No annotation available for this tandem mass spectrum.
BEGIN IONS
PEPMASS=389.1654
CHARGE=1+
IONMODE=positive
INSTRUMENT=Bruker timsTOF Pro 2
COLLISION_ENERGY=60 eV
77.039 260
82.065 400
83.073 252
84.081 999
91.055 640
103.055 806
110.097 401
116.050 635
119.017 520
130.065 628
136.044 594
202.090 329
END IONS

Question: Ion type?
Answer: [M+H]+
Question: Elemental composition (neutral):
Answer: C19H24N4O3S
Question: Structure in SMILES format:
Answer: O=C(Cn1cc(-c2ccccc2)nn1)N(C1CCCC1)C1CCS(=O)(=O)C1
